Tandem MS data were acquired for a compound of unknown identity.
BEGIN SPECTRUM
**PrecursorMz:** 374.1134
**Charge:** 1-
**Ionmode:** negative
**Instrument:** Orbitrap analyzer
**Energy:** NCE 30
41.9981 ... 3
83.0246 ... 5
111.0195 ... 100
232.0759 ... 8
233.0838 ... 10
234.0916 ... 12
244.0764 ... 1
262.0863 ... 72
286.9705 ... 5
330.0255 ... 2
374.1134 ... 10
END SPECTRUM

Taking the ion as [M-H]-, the neutral mass is 374.1134 + 1.0073 = 375.1207 Da.
Formula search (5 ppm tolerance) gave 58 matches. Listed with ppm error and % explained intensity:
C15H18N7O3P -0.5 ppm, 97%
C14H14FN9O3 +0.8 ppm, 97%
C16H18ClN7O2 -1.0 ppm, 97%
C13H21N5O6S -1.5 ppm, 97%
C21H17N3O4 -3.3 ppm, 97%
Result: C21H17N3O4 (-3.3 ppm, RDBE 15). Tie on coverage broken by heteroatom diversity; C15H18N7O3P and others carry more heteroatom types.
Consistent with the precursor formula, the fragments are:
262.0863 C17H12NO2-, loss of C4H4N2O2
234.0916 C16H12NO-, loss of C5H4N2O3
232.0759 C16H10NO-, loss of C5H6N2O3
111.0195 C4H3N2O2-, loss of C17H13NO2
83.0246 C3H3N2O-, loss of C18H13NO3
Assign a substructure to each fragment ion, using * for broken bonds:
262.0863 *Cc1c(C(*)c2ccc3c(c2)OCO3)[nH]c2ccccc12
111.0195 *C1C(=O)NCC(=O)N1*
Likely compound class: Indoles and derivatives / Pyridoindoles
It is Nortadalafil, C21H17N3O4; SMILES string O=C1NCC(=O)N2C1Cc1c([nH]c3ccccc13)C2c1ccc2c(c1)OCO2.
